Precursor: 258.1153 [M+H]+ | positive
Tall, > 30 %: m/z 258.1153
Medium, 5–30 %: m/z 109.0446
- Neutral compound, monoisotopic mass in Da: 257.1077
- Formulas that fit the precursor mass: C10H21F2NS2 (-1.3 ppm), C13H12FN5 (+1.4 ppm), C6H20N5O2PS (+1.9 ppm), C12H19NO3S (-2.1 ppm), C9H17F2NO5 (+2.1 ppm); 7 CHNOPSFCl formulas within 5 ppm
- Suggest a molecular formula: C13H12FN5
- Assign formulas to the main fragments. 109.0446 C7H6F+
- Which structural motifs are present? benzene ring, imidazole, pyrimidine, aryl fluoride
- Annotation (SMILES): CNc1ncnc2c1ncn2Cc1ccccc1F
- Instrument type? Orbitrap ID-X
- Collision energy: NCE 20%
